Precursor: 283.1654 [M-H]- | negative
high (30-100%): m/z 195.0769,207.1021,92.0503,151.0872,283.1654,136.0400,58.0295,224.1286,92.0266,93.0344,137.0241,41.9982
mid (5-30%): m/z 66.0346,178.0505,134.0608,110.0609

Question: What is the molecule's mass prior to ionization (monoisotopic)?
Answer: 284.1736
Question: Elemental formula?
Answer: C14H24N2O4
Question: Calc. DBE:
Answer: 4
Question: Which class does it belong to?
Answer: Amino acids, peptides, and analogues
Question: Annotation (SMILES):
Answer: CCC(CC)OC1C=C(C(=O)O)CC(N)C1NC(C)=O
Question: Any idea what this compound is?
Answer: Oseltamivir acid
Question: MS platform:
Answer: Orbitrap ID-X, MSn scans merged into one pseudo-MS2
Question: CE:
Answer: merged NCE 15/20/40/60
